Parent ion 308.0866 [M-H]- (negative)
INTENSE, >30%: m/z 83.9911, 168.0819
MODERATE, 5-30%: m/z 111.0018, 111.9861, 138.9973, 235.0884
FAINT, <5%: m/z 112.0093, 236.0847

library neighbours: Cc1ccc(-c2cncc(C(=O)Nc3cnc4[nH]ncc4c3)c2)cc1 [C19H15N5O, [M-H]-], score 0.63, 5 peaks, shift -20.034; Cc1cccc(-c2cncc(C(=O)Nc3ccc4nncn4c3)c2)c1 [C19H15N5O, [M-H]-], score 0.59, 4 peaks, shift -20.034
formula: C17H15N3OS
fragments: 168.0819 C12H10N-; 138.9973 C5H3N2OS-; 83.9911 C3H2NS-
rdbe: 12
smiles: c1ncc(-c2ccc(C)cc2)cc1C(=O)NCc1cscn1
name: 5-(4-methylphenyl)-N-[(1,3-thiazol-4-yl)methyl]pyridine-3-carboxamide
instrument: Bruker timsTOF Pro 2
collision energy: 40 eV
ccs: 181.9
